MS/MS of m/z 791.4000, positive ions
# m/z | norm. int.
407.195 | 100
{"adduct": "[2M+Na]+", "formula": "C22H28N2O4", "instrument": "Bruker timsTOF Pro 2", "collision_energy": "40 eV", "ccs": "286.4"}
